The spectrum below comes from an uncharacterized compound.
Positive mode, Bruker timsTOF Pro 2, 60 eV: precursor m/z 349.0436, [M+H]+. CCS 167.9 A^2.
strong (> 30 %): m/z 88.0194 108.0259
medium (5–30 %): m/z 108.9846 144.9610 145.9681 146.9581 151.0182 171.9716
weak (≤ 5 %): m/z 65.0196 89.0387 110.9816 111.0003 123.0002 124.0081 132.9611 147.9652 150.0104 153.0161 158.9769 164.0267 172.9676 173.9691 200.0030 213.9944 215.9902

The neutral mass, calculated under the [M+H]+ assumption, is 349.0436 - 1.0073 = 348.0363 Da.
Mass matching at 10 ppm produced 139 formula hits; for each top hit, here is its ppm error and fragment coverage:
C8H9ClF4N6O3 +0.7 ppm, 98%
C10H11F2N6O2PS -1.9 ppm, 100%
C13H12Cl2F2N4O +2.0 ppm, 100%
C12H12ClF2N4O2P +2.5 ppm, 100%
Coverage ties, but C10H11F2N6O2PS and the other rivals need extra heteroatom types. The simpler C13H12Cl2F2N4O is right (+2.0 ppm; RDBE 8).
Can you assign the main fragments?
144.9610 C6H3Cl2+, loss of C7H10F2N4O
108.0259 C3H4F2NO+, loss of C10H9Cl2N3
88.0194 C3H3FNO+, loss of C10H10Cl2FN3
65.0196 C2H3F2+, loss of C11H10Cl2N4O
Rough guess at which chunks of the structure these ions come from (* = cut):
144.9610 *c1cccc(Cl)c1Cl
108.0259 *C(=O)N(*)CC(F)F
65.0196 *CC(F)F
Record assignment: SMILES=CCN(CC(F)F)C(=O)c1cnnn1-c1cccc(Cl)c1Cl; formula=C13H12Cl2F2N4O
Be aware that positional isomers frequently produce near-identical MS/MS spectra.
